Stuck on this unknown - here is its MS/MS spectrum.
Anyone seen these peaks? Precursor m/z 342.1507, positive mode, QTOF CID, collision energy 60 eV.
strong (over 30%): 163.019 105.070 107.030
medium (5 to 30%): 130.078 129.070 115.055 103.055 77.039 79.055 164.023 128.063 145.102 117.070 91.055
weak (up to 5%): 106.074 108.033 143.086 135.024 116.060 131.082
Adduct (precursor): [M+H]+
Calculate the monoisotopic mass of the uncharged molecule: 341.1427
Precursor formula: C20H21FNO3+
What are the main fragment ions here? 163.019 C9H4FO2+; 129.070 C10H9+; 117.070 C9H9+; 107.030 C7H4F+; 103.055 C8H7+; 79.055 C6H7+
Suggest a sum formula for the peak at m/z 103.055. C8H7+
Loss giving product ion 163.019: C11H17NO
State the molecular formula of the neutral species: C20H20FNO3
Degrees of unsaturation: 11
Predicted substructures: amide, alcohol, benzene ring, furan, aryl fluoride
Structure, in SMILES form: Cc1ccc(CC(CO)CNC(=O)c2cc3cccc(F)c3o2)cc1
